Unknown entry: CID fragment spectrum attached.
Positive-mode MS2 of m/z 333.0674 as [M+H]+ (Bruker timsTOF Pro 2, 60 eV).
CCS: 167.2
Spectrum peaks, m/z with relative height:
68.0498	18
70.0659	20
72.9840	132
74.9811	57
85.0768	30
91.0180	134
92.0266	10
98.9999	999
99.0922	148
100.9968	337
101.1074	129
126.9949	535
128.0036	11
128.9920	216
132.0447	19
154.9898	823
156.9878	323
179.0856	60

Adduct [M+H]+ -> M = 333.0674 - 1.0073 = 332.0601 Da
Entry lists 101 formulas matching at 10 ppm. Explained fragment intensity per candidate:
C13H17ClN2O4S +1.1 ppm, 99%
C14H12F4N2OS -1.6 ppm, 99%
C11H16N4O4S2 -3.5 ppm, 99%
Tie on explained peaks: C13H17ClN2O4S vs C11H16N4O4S2. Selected C13H17ClN2O4S at +1.1 ppm, RDBE 6.
Explaining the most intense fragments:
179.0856 C6H15N2O2S+, loss of C7H3ClO2
154.9898 C7H4ClO2+, loss of C6H14N2O2S
126.9949 C6H4ClO+, loss of C7H14N2O3S
101.1074 C5H13N2+, loss of C8H5ClO4S
99.0922 C5H11N2+, loss of C8H7ClO4S
98.9999 C5H4Cl+, loss of C8H14N2O4S
91.0180 C6H3O+, loss of C7H15ClN2O3S
The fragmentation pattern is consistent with Clc1cc(C(=O)N2CCCN(S(C)(=O)=O)CC2)ccc1O, formula C13H17ClN2O4S.
